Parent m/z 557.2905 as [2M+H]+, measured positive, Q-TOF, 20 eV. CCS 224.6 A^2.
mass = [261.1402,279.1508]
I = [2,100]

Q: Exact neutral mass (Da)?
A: 278.1431
Q: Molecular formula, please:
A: C15H19FN2O2
Q: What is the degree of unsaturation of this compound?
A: 7
Q: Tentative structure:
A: c1cc(CCC(=O)NCC2(C)CCC(=O)N2)ccc1F
